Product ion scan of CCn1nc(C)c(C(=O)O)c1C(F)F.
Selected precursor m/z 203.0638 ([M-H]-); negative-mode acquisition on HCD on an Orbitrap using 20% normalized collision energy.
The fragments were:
50.0032   2 | 78.0344   3 | 98.0407   3 | 119.0610   8 | 127.0309   2 | 131.0421   100 | 139.0672   12 | 153.0664   5 | 155.0620   3 | 159.0733   38 | 203.0630   17
